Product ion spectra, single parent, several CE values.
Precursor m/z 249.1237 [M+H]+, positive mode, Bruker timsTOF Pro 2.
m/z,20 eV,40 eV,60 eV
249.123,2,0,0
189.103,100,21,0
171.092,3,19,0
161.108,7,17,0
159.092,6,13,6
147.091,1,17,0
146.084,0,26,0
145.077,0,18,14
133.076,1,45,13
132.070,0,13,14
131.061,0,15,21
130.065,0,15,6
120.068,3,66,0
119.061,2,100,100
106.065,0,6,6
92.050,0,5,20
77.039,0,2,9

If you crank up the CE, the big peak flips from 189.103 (C11H13N2O+) to 119.061 (C7H7N2+).
Question: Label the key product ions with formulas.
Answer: 189.103 C11H13N2O+, 171.092 C11H11N2+, 161.108 C10H13N2+, 159.092 C10H11N2+, 147.091 C9H11N2+, 146.084 C9H10N2+, 145.077 C9H9N2+, 133.076 C8H9N2+
Question: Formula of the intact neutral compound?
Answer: C13H16N2O3
Question: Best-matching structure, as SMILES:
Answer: COCC(=O)Nc1ccccc1N1CCCC1=O
Question: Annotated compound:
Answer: 2-methoxy-N-[2-(2-oxopyrrolidin-1-yl)phenyl]acetamide
